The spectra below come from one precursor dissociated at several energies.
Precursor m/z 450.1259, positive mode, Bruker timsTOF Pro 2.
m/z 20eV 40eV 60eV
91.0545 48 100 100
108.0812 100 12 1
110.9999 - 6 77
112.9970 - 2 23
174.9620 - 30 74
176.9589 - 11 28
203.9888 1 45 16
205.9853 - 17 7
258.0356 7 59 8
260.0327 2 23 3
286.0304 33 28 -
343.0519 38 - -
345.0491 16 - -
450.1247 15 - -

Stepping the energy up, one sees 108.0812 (C7H10N+) lose its lead to 91.0545 (C7H7+).
1. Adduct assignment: [M+H]+
2. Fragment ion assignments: 343.0519 C14H16ClN2O4S+, 286.0304 C12H13ClNO3S+, 258.0356 C11H13ClNO2S+, 203.9888 C7H7ClNO2S+, 174.9620 C6H4ClO2S+, 110.9999 C6H4Cl+, 108.0812 C7H10N+, 91.0545 C7H7+
3. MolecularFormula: C21H24ClN3O4S
4. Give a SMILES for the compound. N(Cc1ccccc1)C(=O)CNC(=O)C1CCN(S(=O)(=O)c2ccc(Cl)cc2)CC1
